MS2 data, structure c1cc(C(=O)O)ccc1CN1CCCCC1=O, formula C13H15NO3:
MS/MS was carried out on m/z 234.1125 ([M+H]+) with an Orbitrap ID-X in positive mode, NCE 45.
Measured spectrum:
Abundant, above 30% of base peak: 107.0489 [C7H7O+] 135.0438 [C8H7O2+]
Less abundant, 5-30%: 84.0805 [C5H10N+] 105.0332 [C7H5O+]
Low abundance, below 5%: 95.0489 [C6H7O+]
